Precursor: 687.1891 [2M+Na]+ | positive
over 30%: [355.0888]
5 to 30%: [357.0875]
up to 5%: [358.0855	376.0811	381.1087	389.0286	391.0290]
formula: C17H17FN2O2S
instrument: Bruker timsTOF Pro 2
collision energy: 20/40/60 eV combined
ccs: 253.5
